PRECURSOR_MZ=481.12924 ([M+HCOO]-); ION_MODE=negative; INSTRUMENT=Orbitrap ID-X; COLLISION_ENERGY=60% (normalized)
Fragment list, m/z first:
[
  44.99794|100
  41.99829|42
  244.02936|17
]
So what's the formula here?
C23H21ClN4O3
What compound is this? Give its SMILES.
COc1ccc(C(C)NC(=O)Cn2cccc2-c2nc(-c3cccc(Cl)c3)no2)cc1
